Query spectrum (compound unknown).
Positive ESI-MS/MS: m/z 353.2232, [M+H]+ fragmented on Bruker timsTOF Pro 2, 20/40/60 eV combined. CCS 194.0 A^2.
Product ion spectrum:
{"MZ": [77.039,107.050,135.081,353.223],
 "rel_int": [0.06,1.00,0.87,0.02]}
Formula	C22H28N2O2
Smiles	CCOc1ccc(CN(C)CC(=O)NC2CCCc3ccccc32)cc1
